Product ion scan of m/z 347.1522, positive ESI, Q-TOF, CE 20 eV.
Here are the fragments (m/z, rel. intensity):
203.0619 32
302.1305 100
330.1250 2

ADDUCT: [M+H]+
NEUTRAL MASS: 346.1441
FORMULA: C17H19FN4O3
FRAGMENTS: 302.1305 C16H17FN3O2+, 203.0619 C11H8FN2O+
NEUTRAL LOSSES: CH3NO (formamide (or NH3 + CO)) to 302.1305
SMILES: COC1CC(C(N)=O)N(C(=O)c2ccn(-c3ccc(F)cc3C)n2)C1
NAME: (2S,4S)-1-[1-(4-fluoro-2-methylphenyl)-1H-pyrazole-3-carbonyl]-4-methoxypyrrolidine-2-carboxamide
